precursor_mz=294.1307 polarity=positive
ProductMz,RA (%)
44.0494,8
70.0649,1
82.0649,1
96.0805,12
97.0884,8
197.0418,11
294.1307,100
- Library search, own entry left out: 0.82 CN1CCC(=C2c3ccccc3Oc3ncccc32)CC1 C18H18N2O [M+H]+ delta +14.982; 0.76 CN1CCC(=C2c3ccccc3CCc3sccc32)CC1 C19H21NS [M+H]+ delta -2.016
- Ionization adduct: [M+H]+
- Which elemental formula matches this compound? C19H19NS
- Which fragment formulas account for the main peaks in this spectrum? 197.0418 C13H9S+; 96.0805 C6H10N+; 44.0494 C2H6N+
- Chemotaxonomic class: Benzothiopyrans / 1-benzothiopyrans
- Please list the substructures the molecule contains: tertiary amine, benzene ring
- Molecular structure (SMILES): CN1CCC(=C2c3ccccc3Sc3ccccc32)CC1
- What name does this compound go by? pimethixene
- MS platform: Orbitrap ID-X
- Energy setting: 20% (normalized)
